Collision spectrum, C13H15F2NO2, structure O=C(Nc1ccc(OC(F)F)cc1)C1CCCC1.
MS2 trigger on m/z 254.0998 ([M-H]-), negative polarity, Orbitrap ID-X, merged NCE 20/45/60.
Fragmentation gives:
S above 30% of base peak: 254.1006 [C13H14F2NO2-] | M 5-30%: 118.0299 [C7H4NO-], 134.0248 [C7H4NO2-], 138.0362 [C7H5FNO-], 186.0926 [C12H12NO-] | W below 5%: 107.0377 [C6H5NO-], 158.0426 [C7H6F2NO-], 203.0955 [C12H13NO2-]
